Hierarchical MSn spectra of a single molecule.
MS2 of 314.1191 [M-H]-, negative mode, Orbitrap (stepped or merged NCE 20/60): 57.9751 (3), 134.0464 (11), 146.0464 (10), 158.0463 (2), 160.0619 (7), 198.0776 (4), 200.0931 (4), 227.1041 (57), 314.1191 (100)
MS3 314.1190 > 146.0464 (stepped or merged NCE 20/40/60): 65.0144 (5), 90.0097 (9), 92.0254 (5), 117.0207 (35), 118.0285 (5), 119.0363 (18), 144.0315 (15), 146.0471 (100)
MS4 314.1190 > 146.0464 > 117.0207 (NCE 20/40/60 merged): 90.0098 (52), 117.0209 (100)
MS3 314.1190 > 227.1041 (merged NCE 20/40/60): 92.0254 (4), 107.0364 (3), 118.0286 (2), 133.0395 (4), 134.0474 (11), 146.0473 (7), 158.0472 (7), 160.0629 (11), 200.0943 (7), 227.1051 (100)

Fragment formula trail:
C14H16N7S- -(C8H12N2S)-> C6H4N5- -(CH3N)-> C5HN4-
Question: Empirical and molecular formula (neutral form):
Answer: C14H17N7S
Question: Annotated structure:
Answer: CCc1nnc(C2CCN(c3ncnc4nc[nH]c34)CC2)s1
